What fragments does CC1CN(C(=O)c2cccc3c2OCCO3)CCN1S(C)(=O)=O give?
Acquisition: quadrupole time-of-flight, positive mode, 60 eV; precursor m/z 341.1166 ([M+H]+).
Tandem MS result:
peak(77.0397, 183); peak(79.0185, 43); peak(79.0550, 141); peak(91.0185, 44); peak(107.0133, 999); peak(107.0497, 264); peak(119.0134, 34); peak(120.0217, 21); peak(121.0293, 93); peak(135.0446, 148); peak(137.0232, 105); peak(163.0396, 852)
